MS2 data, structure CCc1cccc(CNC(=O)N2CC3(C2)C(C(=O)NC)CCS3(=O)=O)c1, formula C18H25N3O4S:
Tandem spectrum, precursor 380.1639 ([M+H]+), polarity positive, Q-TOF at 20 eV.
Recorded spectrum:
1) m/z 119.0862 (I=9.7) "C9H11+"
2) m/z 122.0608 (I=2.6) "C7H8NO+"
3) m/z 137.0843 (I=4.5) "C8H11NO+"
4) m/z 153.1029 (I=4.9) "C8H13N2O+"
5) m/z 154.1104 (I=3.2) "C8H14N2O+"
6) m/z 184.0434 (I=2.9) "C8H10NO2S+"
7) m/z 188.0385 (I=5.5) "C7H10NO3S+"
8) m/z 202.0540 (I=22.2) "C8H12NO3S+"
9) m/z 219.0807 (I=100.0)
10) m/z 245.0596 (I=9.5)
11) m/z 380.1639 (I=9.3) "C18H26N3O4S+"
